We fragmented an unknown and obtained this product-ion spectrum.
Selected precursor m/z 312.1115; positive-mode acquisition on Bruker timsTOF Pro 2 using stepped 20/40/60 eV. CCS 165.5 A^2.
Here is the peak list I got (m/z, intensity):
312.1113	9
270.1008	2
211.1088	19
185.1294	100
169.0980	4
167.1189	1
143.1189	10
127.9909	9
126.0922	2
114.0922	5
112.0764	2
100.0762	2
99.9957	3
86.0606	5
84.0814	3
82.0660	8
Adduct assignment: [M+H]+. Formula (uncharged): C14H18ClN3O3. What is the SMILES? [nH]1cc(Cl)cc1C(=O)N1CCC2OCCN(C(C)=O)C2C1.
